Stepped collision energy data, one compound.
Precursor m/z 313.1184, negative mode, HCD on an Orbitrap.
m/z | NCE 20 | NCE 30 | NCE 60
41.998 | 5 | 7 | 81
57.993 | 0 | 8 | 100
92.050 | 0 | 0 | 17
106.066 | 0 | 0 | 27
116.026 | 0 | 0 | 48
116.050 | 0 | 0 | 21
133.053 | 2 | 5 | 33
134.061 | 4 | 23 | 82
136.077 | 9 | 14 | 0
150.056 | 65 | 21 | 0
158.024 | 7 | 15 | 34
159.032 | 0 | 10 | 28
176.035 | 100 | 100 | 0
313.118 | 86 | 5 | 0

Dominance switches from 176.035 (C9H6NO3-) to 57.993 (CNO2-) across the collision energy range.
ADDUCT	[M-H]-
FRAGMENTS	176.035 C9H6NO3-, 159.032 C9H5NO2-, 158.024 C9H4NO2-, 150.056 C8H8NO2-, 136.077 C8H10NO-, 134.061 C8H8NO-, 133.053 C8H7NO-, 116.050 C8H6N-
FORMULA	C17H18N2O4
SMILES	O=C(NO)c1ccc(CC(=O)N(CCO)c2ccccc2)cc1
NAME	HPOB
